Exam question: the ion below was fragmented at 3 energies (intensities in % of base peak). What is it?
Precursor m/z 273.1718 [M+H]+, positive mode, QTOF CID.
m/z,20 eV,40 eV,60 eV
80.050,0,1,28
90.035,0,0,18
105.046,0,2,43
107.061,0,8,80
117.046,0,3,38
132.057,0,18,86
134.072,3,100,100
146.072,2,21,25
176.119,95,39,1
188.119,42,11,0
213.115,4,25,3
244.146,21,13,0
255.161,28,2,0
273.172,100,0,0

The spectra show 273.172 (C15H21N4O+) as the strongest signal at low energy, with 134.072 (C7H8N3+) taking its place at high energy.
1. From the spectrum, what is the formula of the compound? C15H20N4O
2. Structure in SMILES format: c12ccc(NC(=O)C3CCNC3)cc1cn(C(C)C)n2
3. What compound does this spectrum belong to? N-[2-(propan-2-yl)-2H-indazol-5-yl]pyrrolidine-3-carboxamide
